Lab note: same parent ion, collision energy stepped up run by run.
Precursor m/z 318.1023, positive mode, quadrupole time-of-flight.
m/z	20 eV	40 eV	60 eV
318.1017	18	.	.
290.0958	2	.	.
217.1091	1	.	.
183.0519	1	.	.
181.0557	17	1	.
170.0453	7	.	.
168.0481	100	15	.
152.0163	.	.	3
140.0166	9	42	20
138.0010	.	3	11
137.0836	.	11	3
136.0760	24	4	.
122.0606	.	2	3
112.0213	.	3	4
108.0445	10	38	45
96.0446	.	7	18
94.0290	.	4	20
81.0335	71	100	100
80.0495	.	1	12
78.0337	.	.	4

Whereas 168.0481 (C8H10NOS+) is the most intense fragment under gentle conditions, 81.0335 (C5H5O+) prevails under harsh ones.
Q: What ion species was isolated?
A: [M+H]+
Q: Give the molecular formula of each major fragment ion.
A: 168.0481 C8H10NOS+; 140.0166 C6H6NOS+; 138.0010 C6H4NOS+; 136.0760 C8H10NO+; 108.0445 C6H6NO+; 96.0446 C5H6NO+; 94.0290 C5H4NO+; 81.0335 C5H5O+
Q: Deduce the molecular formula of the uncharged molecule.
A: C14H15N5O2S
Q: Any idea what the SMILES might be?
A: c1coc(Cn2nnnc2SCc2ccc(OCC)cn2)c1
Q: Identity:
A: 5-ethoxy-2-[({1-[(furan-2-yl)methyl]-1H-1,2,3,4-tetrazol-5-yl}sulfanyl)methyl]pyridine
